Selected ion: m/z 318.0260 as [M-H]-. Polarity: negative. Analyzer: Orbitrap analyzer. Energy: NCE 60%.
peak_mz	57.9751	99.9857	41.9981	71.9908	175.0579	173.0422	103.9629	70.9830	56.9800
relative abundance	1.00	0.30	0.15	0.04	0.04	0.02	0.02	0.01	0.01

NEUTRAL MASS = 319.0337
CANDIDATE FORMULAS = C15H13NO3S2 (-1.3 ppm), C9H12F3NO6S (-1.5 ppm), C14H8F2N3O2P (+3.3 ppm), C15H11ClFN3S (-4.2 ppm), C7H12ClF2N5O3S (+4.8 ppm); 37 CHNOPSFCl formulas within 5 ppm
FORMULA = C15H13NO3S2
PRECURSOR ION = C15H12NO3S2-
CLASS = Amino acids, peptides, and analogues
SMILES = S=C1SC(=CC(C)=Cc2ccccc2)C(=O)N1CC(=O)O
NAME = Epalrestate
